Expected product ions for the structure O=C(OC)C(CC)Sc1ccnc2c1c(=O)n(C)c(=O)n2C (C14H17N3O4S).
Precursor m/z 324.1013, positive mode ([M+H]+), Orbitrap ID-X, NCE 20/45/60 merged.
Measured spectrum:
+++, over 30%	222.033, 223.041, 264.080, 324.101
++, 5 to 30%	111.014, 139.032, 140.016, 165.012, 167.027, 224.049
+, up to 5%	143.004, 166.019, 166.043
